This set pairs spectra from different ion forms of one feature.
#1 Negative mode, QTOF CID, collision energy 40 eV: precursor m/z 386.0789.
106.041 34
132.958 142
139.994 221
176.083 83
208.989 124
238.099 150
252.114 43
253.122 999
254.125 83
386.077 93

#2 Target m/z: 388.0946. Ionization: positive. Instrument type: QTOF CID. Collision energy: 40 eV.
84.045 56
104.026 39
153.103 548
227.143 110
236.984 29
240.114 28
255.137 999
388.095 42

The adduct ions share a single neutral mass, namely 387.0862 from 386.0789 as [M-H]-; 387.0873 from 388.0946 as [M+H]+.
{"formula": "C16H16F3N3O3S", "fragments": "from the [M-H]- precursor, 253.122 C15H15N3O-; 238.099 C14H12N3O-; 208.989 C7H4F3O2S-; 176.083 C9H10N3O-; 132.958 CF3O2S-", "smiles": "Cc1cc(NC(=O)c2ccc(S(=O)(=O)C(F)(F)F)cc2)nc(C(C)C)n1"}
